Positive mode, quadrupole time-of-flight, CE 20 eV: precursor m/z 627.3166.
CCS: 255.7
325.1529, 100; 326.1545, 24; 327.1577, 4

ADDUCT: [2M+Na]+
FORMULA: C17H22N2O3
FRAGMENTS: 325.1529 C17H22N2NaO3+
